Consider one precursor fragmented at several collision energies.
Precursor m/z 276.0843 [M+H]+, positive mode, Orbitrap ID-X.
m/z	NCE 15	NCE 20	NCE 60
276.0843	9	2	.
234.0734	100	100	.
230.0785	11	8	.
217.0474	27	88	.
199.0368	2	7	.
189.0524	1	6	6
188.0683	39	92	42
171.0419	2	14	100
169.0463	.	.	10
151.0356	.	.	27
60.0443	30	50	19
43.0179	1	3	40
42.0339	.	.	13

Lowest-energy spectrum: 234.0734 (C10H11F3NO2+) on top. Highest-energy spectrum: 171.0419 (C9H6F3+) on top.
{"fragments": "234.0734 C10H11F3NO2+, 230.0785 C11H11F3NO+, 217.0474 C10H8F3O2+, 188.0683 C9H9F3N+, 171.0419 C9H6F3+, 169.0463 C9H7F2O+, 151.0356 C9H5F2+, 60.0443 C2H6NO+", "formula": "C12H12F3NO3", "smiles": "c1ccc(C(F)(F)F)cc1C(C)(NC(C)=O)C(=O)O"}
